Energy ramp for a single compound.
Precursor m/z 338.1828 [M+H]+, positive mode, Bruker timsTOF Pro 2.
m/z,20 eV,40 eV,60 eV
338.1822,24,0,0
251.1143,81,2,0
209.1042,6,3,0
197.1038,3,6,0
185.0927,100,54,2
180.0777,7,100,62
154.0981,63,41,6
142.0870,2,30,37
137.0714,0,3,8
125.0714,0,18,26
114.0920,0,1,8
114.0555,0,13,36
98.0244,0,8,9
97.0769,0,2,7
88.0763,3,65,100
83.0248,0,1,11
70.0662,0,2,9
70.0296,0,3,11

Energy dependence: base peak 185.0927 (C8H13N2O3+) at low CE -> 88.0763 (C4H10NO+) at high CE.
fragments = 251.1143 C11H15N4O3+, 185.0927 C8H13N2O3+, 180.0777 C8H10N3O2+, 154.0981 C7H12N3O+, 142.0870 C7H12NO2+, 125.0714 C6H9N2O+, 114.0555 C5H8NO2+, 88.0763 C4H10NO+
formula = C15H23N5O4
smiles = Cc1noc(C2CCN(C(=O)NCCC(=O)N3CCOCC3)C2)n1
name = 3-(3-methyl-1,2,4-oxadiazol-5-yl)-N-[3-(morpholin-4-yl)-3-oxopropyl]pyrrolidine-1-carboxamide
